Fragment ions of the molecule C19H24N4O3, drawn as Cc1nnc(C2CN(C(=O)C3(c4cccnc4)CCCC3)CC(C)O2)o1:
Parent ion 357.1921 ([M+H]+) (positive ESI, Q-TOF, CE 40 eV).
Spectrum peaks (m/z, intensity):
92.0497 23 C6H6N+
100.0763 3 C5H10NO+
117.0577 2 C8H7N+
118.0656 6 C8H8N+
144.0812 2 C10H10N+
146.0970 100 C10H12N+
184.1086 3 C8H14N3O2+
Collision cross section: 178.9
